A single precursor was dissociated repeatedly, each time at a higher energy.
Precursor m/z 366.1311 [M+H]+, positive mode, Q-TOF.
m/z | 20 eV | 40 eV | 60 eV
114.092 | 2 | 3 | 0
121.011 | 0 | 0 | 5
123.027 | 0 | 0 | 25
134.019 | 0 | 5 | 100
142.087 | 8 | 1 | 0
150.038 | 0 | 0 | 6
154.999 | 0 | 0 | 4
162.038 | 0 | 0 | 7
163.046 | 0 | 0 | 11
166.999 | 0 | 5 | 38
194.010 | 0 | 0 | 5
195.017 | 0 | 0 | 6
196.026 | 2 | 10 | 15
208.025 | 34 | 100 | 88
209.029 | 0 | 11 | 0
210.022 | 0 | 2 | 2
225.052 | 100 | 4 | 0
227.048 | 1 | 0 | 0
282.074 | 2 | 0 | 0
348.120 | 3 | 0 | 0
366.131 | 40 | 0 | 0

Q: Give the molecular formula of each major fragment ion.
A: 225.052 C10H13N2S2+, 208.025 C10H10NS2+, 196.026 C9H10NS2+
Q: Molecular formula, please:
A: C17H23N3O2S2
Q: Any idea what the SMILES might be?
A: Cc1nc(-c2ccc(CCNC(=O)CNC(=O)C(C)(C)C)s2)cs1
